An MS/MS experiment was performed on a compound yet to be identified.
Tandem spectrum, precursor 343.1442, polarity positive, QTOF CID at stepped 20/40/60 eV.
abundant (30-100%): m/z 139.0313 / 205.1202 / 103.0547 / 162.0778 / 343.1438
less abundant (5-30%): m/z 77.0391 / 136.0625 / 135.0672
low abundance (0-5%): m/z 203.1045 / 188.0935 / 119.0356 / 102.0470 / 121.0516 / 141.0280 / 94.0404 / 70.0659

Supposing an [M+H]+ ion, M works out to 343.1442 - 1.0073 = 342.1369 Da.
Elemental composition C17H19ClN6 (+2.8 ppm, RDBE 11), picked from 65 formulas within 10 ppm.
How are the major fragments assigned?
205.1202 C9H13N6+, loss of C8H7Cl
203.1045 C9H11N6+, loss of C8H9Cl
188.0935 C9H10N5+, loss of C8H10ClN
162.0778 C7H8N5+, loss of C10H12ClN
139.0313 C8H8Cl+, loss of C9H12N6
136.0625 C5H6N5+, loss of C12H14ClN; protonated adenine
119.0356 C5H3N4+, loss of C12H17ClN2
103.0547 C8H7+, loss of C9H13ClN6
77.0391 C6H5+, loss of C11H15ClN6; phenyl
Likely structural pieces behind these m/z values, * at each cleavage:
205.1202 *N1CCN(c2ncnc3nc[nH]c23)CC1
203.1045 *N1CCN(c2ncnc3nc[nH]c23)CC1
188.0935 *CCN(CC*)c1ncnc2nc[nH]c12
139.0313 *C(C)c1ccccc1Cl
Structure: CC(c1ccccc1Cl)N1CCN(c2ncnc3nc[nH]c23)CC1 (C17H19ClN6).
